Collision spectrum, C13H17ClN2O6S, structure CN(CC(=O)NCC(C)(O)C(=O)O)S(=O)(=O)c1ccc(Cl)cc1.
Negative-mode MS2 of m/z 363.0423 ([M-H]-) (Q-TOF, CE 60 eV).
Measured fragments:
```
203.9880 / 0.06;
174.9629 / 0.24;
140.0266 / 0.04;
126.9953 / 0.08;
126.0111 / 0.16;
118.0505 / 0.13;
111.0011 / 1.00;
72.0456 / 0.03
```
